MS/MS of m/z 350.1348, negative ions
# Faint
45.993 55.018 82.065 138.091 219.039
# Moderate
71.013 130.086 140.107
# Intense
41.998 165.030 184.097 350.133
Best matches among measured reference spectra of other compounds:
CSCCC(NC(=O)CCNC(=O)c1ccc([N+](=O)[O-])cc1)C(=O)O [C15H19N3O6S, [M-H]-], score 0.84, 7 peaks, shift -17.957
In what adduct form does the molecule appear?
[M-H]-
What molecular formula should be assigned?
C16H21N3O6
What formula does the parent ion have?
C16H20N3O6-
Fragment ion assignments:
184.097 C9H14NO3-; 165.030 C7H5N2O3-; 41.998 CNO-
What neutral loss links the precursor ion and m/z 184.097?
C7H6N2O3
Structural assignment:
CC(C)CC(NC(=O)CCNC(=O)c1ccc([N+](=O)[O-])cc1)C(=O)O
Record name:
N-((4-nitrophenyl)carbonyl)-beta-alanylleucine
Instrument:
Orbitrap ID-X
Energy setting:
merged NCE 20/30/60
